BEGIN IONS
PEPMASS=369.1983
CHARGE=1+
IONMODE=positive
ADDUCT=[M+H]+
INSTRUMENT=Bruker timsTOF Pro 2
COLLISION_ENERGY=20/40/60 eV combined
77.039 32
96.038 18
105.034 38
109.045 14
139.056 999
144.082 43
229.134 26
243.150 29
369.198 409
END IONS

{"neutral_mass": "368.1900", "formula": "C22H25FN2O2", "groups": "lactam; methoxy; aniline nitrogen; benzene ring; aryl fluoride", "smiles": "C1(CCN2CCCC2=O)CN(Cc2ccc(OC)c(F)c2)c2ccccc21", "name": "1-(2-{1-[(3-fluoro-4-methoxyphenyl)methyl]-2,3-dihydro-1H-indol-3-yl}ethyl)pyrrolidin-2-one"}
